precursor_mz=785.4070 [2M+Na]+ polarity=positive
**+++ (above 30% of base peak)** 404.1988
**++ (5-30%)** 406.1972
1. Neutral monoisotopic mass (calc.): 381.2086
2. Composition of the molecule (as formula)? C19H31N3O3S
3. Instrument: Bruker timsTOF Pro 2
4. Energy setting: 40 eV
5. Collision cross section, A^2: 274.6
